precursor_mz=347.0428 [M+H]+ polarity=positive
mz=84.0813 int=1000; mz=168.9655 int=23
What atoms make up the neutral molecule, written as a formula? C13H19BrN2O2S. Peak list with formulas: 84.0813 C5H10N+. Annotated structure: Cc1c(Br)cccc1S(=O)(=O)N(C)C1CCNCC1. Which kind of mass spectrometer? Bruker timsTOF Pro 2. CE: 40 eV. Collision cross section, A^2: 167.7.
